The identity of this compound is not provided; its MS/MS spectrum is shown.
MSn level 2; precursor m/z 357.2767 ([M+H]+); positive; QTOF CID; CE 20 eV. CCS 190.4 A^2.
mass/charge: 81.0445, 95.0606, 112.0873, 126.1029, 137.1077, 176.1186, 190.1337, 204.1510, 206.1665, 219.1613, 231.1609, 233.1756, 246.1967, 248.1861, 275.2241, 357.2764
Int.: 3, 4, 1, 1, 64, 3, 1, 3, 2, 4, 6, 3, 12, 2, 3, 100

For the [M+H]+ case the neutral comes to 357.2767 - 1.0073 = 356.2694 Da.
The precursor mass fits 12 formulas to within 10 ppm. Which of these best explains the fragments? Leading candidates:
C17H33FN6O -1.6 ppm, 69%
C20H32N6 +1.6 ppm, 100%
C19H37ClN4 -3.5 ppm, 69%
C19H36N2O4 +5.4 ppm, 75%
The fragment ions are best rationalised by C20H32N6 (delta +1.6 ppm, RDBE 8).
How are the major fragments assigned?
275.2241 C16H27N4+, loss of C4H6N2
246.1967 C15H24N3+, loss of C5H9N3
231.1609 C13H19N4+, loss of C7H14N2
219.1613 C12H19N4+, loss of C8H14N2
137.1077 C8H13N2+, loss of C12H20N4
95.0606 C5H7N2+, loss of C15H26N4
Substructure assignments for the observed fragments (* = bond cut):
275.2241 *CN(Cc1cnn(CC(C)C)c1)C1CC12CCNCC2
231.1609 *CN(Cc1nccn1C)C1CC12CCNCC2
219.1613 *N(Cc1nccn1C)C1CC12CCNCC2
137.1077 *Cc1cnn(CC(C)C)c1
Verdict: CC(C)Cn1cc(CN(Cc2nccn2C)C2CC23CCNCC3)cn1 (formula C20H32N6).
